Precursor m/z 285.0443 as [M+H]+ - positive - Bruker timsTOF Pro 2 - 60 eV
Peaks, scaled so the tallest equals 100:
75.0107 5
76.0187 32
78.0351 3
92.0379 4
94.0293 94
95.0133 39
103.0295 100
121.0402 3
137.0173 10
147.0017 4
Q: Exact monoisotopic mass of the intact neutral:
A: 284.0368
Q: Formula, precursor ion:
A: C13H9N4O2S+
Q: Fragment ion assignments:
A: 137.0173 C6H5N2S+, 103.0295 C6H3N2+, 92.0379 C5H4N2+, 76.0187 C5H2N+, 75.0107 C5HN+
Q: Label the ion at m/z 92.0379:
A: C5H4N2+
Q: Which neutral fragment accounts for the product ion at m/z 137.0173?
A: C7H4N2O2
Q: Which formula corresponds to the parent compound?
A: C13H8N4O2S
Q: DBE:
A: 12
Q: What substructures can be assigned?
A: nitrile, thioether, pyridine, furan
Q: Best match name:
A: 6-({[5-(furan-2-yl)-1,2,4-oxadiazol-3-yl]methyl}sulfanyl)pyridine-3-carbonitrile
Q: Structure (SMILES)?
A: N#Cc1ccc(SCc2noc(-c3ccco3)n2)nc1
